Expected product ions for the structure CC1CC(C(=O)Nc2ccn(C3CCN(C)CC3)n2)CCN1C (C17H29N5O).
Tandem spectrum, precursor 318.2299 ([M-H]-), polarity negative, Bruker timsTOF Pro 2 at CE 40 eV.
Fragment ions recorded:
221.141 100
82.042 68
318.231 49
108.022 11
Ion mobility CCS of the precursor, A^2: 186.4
